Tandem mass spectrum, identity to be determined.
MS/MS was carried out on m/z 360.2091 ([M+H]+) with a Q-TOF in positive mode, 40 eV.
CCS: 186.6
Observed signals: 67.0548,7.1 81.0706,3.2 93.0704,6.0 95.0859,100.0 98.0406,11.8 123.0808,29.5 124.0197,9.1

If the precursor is [M+H]+, then M = 360.2091 - 1.0073 = 359.2018 Da.
Even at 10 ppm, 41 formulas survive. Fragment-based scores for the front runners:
C17H27F2N3O3 -0.6 ppm, 100%
C18H31FNO3P -2.0 ppm, 100%
C20H26FN3O2 +2.6 ppm, 100%
C15H27ClFN7 +4.9 ppm, 100%
C13H23F2N9O +6.9 ppm, 100%
Candidates C20H26FN3O2 and C17H27F2N3O3 share identical fragment coverage; final call C20H26FN3O2 (+2.6 ppm, RDBE 9).
Observed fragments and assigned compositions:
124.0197 C6H3FNO+, loss of C14H24N2O
123.0808 C8H11O+, loss of C12H16FN3O
98.0406 C5H5FN+, loss of C15H22N2O2
95.0859 C7H11+, loss of C13H16FN3O2
93.0704 C7H9+, loss of C13H18FN3O2
81.0706 C6H9+, loss of C14H18FN3O2
67.0548 C5H7+, loss of C15H20FN3O2
Match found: C20H26FN3O2 / CC1CC(NC(=O)C23CCCCC2C3)CCN1C(=O)c1ccncc1F
